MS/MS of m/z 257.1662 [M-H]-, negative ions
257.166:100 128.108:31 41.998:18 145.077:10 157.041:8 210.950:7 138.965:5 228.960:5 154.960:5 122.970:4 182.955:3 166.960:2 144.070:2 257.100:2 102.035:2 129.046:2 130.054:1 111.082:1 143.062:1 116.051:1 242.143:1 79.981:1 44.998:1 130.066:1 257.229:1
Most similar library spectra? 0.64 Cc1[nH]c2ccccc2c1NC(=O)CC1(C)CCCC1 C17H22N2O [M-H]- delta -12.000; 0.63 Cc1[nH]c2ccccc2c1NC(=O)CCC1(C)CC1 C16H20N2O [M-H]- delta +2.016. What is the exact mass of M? 258.1732. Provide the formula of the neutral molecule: C16H22N2O. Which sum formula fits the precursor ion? C16H21N2O-. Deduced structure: Cc1[nH]c2ccccc2c1NC(=O)CCC(C)(C)C. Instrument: Orbitrap ID-X. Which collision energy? stepped or merged NCE 20/45/60.
